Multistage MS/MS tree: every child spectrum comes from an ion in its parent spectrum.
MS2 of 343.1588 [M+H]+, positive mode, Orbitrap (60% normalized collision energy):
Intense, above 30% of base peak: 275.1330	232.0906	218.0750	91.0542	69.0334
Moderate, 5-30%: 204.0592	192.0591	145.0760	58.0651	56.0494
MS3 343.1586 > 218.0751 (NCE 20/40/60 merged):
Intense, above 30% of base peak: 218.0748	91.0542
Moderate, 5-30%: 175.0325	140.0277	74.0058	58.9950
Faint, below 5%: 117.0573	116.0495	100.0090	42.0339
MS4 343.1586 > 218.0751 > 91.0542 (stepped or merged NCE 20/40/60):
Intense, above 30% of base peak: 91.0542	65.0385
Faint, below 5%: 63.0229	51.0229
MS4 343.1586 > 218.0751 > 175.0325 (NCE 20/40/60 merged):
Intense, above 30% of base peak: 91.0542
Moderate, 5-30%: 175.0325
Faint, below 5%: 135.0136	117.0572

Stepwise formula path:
C18H23N4OS+ -(C7H11NO)-> C11H12N3S+ -(C4H5N3S)-> C7H7+
C18H23N4OS+ -(C7H11NO)-> C11H12N3S+ -(C2H5N)-> C9H7N2S+
Chemical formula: C18H22N4OS. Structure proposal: O=C(C1CC1)N1CCCN(c2nnc(Cc3ccccc3)s2)CC1.
